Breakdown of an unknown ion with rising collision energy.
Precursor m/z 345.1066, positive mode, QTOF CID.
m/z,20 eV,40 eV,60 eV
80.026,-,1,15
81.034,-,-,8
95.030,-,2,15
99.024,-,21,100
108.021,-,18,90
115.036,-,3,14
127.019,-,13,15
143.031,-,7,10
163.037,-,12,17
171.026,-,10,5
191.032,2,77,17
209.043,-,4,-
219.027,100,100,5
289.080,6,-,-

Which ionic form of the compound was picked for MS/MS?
[M+H]+
Annotated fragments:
219.027 C9H6F3O3+; 191.032 C8H6F3O2+; 163.037 C7H6F3O+; 108.021 C6H4O2+; 80.026 C5H4O+
Predicted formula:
C15H15F3N2O4
Compound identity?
N-(5-ethyl-3-methyl-1,2-oxazol-4-yl)-3-hydroxy-5-(2,2,2-trifluoroethoxy)benzamide
Candidate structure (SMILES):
CCc1onc(C)c1NC(=O)c1cc(O)cc(OCC(F)(F)F)c1
